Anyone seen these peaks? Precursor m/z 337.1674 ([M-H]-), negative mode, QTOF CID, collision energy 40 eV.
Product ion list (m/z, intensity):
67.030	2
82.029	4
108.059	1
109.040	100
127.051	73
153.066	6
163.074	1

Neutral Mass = 338.1743
Precursor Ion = C19H21N4O2-
Fragments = 153.066 C7H9N2O2-, 127.051 C5H7N2O2-, 109.040 C5H5N2O-, 82.029 C4H4NO-
Formula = C19H22N4O2
Rdbe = 11
Groups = amide, lactam, benzene ring, pyrazole
Smiles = O=C1CCC(C(=O)NC2CCCc3c2cnn3Cc2ccccc2)N1
